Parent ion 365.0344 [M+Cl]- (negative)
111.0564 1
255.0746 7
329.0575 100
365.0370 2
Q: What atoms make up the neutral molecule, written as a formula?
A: C14H13F3N2O2S
Q: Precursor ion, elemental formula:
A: C14H13ClF3N2O2S-
Q: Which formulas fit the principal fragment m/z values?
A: 329.0575 C14H12F3N2O2S-
Q: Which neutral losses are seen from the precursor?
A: ClH (hydrogen chloride) to 329.0575
Q: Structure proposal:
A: Cc1nc(SCC(=O)Nc2cccc(C(F)(F)F)c2)oc1C
Q: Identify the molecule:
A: 2-[(4,5-dimethyl-1,3-oxazol-2-yl)sulfanyl]-N-[3-(trifluoromethyl)phenyl]acetamide
Q: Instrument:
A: Orbitrap ID-X
Q: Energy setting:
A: NCE 15
